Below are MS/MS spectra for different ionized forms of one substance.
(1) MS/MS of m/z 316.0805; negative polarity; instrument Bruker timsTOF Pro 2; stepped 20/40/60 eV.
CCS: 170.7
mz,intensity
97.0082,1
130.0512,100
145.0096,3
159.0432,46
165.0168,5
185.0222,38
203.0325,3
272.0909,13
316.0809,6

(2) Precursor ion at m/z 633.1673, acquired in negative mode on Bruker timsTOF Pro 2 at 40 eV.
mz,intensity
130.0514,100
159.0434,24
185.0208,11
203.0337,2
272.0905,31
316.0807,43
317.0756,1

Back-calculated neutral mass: 317.0878 from 316.0805 as [M-H]-; 317.0873 from 633.1673 as [2M-H]-.
- Which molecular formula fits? C14H14F3NO4
- Assign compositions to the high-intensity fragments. from the [2M-H]- precursor, 316.0807 C14H13F3NO4-; 272.0905 C13H13F3NO2-; 130.0514 C5H8NO3-
- Structural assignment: O=C(O)C1COCCN1C(=O)Cc1cccc(C(F)(F)F)c1
- Which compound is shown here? 4-{2-[3-(trifluoromethyl)phenyl]acetyl}morpholine-3-carboxylic acid
